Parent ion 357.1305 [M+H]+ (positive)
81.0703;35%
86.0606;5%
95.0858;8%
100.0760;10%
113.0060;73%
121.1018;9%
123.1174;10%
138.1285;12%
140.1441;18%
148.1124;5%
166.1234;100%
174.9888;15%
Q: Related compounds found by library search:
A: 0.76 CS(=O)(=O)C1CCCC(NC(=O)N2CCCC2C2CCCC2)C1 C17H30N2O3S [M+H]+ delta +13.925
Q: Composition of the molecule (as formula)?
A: C16H24N2O3S2
Q: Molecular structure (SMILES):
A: CS(=O)(=O)c1ccc(CNC(=O)N2CCC(C3CCCC3)C2)s1
Q: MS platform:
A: Bruker timsTOF Pro 2
Q: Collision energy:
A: 40 eV
Q: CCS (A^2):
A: 191.8
